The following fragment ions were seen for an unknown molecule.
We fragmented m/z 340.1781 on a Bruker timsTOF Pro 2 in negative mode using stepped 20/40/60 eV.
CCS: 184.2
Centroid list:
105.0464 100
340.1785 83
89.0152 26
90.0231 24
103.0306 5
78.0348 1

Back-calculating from [M-H]-, 340.1781 + 1.0073 yields a neutral mass of 341.1854 Da.
Formula: C18H23N5O2, +0.6 ppm, RDBE 10 (one of 30 candidates at 10 ppm).
Formulas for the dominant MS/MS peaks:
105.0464 C6H5N2-, loss of C12H17N3O2
103.0306 C6H3N2-, loss of C12H19N3O2
90.0231 C5H2N2-, loss of C13H20N3O2
89.0152 C5HN2-, loss of C13H21N3O2
Candidate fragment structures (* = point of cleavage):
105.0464 *c1ccc(C#N)n1C
103.0306 *c1ccc(C#N)n1C
90.0231 *c1ccc(C#N)n1*
89.0152 *c1ccc(C#N)n1*
Record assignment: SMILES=CCn1nccc1C1OCCCC1CNC(=O)c1ccc(C#N)n1C; formula=C18H23N5O2
